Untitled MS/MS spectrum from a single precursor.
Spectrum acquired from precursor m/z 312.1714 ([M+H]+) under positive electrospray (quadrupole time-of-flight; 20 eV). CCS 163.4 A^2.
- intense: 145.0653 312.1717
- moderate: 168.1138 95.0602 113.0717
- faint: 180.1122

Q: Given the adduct [M+H]+, what is the neutral mass? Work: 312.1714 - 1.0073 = 311.1641 Da.
How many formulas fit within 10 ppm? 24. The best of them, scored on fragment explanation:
C15H22FN3O3 -1.3 ppm, 100%
C18H21N3O2 +2.4 ppm, 100%
C8H19F2N9O2 +3.7 ppm, 100%
C11H18FN9O +7.4 ppm, 100%
C15H25N3O2S -8.4 ppm, 100%
Fragment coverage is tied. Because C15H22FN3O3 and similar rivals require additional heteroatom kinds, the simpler C18H21N3O2 is chosen (+2.4 ppm; RDBE 10).
The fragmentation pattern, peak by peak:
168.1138 C8H14N3O+, loss of C10H8O
145.0653 C10H9O+, loss of C8H13N3O
113.0717 C5H9N2O+, loss of C13H13NO
95.0602 C5H7N2+, loss of C13H15NO2
Substructure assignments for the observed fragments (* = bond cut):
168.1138 *NC1CCOC1c1ccnn1C
145.0653 *Cc1c(C)oc2ccccc12
113.0717 *OC(*)c1ccnn1C
95.0602 *C(*)c1ccnn1C
Here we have (2S,3S)-N-[(2-methyl-1-benzofuran-3-yl)methyl]-2-(1-methyl-1H-pyrazol-5-yl)oxolan-3-amine, C18H21N3O2, whose SMILES is Cc1oc2ccccc2c1CNC1CCOC1c1ccnn1C.
